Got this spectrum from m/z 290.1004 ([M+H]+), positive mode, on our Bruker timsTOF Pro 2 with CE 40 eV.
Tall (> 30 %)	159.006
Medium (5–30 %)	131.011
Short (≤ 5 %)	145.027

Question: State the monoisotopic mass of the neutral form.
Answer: 289.0926
Question: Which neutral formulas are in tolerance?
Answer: C13H14F3NO3 (+1.9 ppm), C13H17F2NO2S (-5.8 ppm), C13H20ClNO2S (+9.7 ppm); 39 CHNOPSFCl formulas within 10 ppm
Question: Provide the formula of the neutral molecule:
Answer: C13H14F3NO3
Question: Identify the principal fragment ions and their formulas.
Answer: 159.006 C7H2F3O+, 131.011 C6H2F3+
Question: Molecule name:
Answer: [(2S,4S)-4-methoxy-1-(2,3,4-trifluorobenzoyl)pyrrolidin-2-yl]methanol
Question: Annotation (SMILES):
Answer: Fc1c(F)ccc(C(=O)N2CC(OC)CC2CO)c1F
